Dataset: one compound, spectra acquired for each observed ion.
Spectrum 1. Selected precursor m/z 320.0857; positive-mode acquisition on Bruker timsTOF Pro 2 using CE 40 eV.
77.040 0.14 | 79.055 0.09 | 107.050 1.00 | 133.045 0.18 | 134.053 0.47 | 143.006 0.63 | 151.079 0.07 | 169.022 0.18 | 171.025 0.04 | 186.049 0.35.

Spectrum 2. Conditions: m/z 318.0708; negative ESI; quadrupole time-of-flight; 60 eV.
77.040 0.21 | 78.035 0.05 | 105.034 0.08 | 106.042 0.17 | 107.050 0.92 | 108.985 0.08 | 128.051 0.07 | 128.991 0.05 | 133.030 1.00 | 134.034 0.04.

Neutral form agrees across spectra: 319.0784 from 320.0857 as [M+H]+; 319.0781 from 318.0708 as [M-H]-.
Formula: C17H15ClFNO2
Fragments: from the [M-H]- precursor, 133.030 C8H5O2-; 108.985 C6H2Cl-; 107.050 C7H7O-; 105.034 C7H5O-; 77.040 C6H5-
Smiles: O=C(Cc1ccccc1O)NC1CC1c1ccc(Cl)c(F)c1
